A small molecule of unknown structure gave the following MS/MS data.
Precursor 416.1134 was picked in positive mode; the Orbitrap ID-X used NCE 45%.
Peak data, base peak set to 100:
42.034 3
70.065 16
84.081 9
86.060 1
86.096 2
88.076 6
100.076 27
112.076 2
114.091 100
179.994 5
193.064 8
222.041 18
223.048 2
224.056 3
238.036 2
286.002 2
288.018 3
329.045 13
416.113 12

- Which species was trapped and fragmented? [M+H]+
- Monoisotopic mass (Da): 415.1058
- Which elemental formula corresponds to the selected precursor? C17H26N3O3S3+
- Propose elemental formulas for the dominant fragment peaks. 329.045 C13H17N2O2S3+, 222.041 C11H12NS2+, 114.091 C6H12NO+, 100.076 C5H10NO+, 70.065 C4H8N+
- Deduce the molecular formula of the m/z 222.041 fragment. C11H12NS2+
- Losses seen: C4H9NO (morpholine) to 329.045
- Anything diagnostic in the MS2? 100.076 = methylene-morpholinium
- What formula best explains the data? C17H25N3O3S3
- DBE: 7
- List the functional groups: tertiary amine, sulfonamide, morpholine, thiophene, thiazole
- Can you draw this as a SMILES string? CC(C)Cc1csc(-c2csc(S(=O)(=O)NCCN3CCOCC3)c2)n1
- Identified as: 4-[4-(2-METHYLPROPYL)-1,3-THIAZOL-2-YL]-N-[2-(MORPHOLIN-4-YL)ETHYL]THIOPHENE-2-SULFONAMIDE
